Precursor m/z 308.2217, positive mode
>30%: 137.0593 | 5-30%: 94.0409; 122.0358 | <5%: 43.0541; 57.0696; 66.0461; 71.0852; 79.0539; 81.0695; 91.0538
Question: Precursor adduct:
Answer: [M+H]+
Question: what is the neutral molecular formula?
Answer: C18H29NO3
Question: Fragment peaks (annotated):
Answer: 137.0593 C8H9O2+, 122.0358 C7H6O2+, 94.0409 C6H6O+
Question: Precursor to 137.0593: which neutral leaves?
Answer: C10H21NO
Question: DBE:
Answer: 5
Question: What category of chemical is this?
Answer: Phenols
Question: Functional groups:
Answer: amide, phenol, methoxy, benzene ring, long alkyl chain
Question: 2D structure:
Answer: CCCCCCCCCC(=O)NCc1ccc(O)c(OC)c1
Question: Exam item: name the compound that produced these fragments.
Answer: n-vanillyldecanamide
Question: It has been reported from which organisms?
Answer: Capsicum annuum
Question: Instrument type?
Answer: Orbitrap ID-X
Question: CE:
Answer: NCE 60%
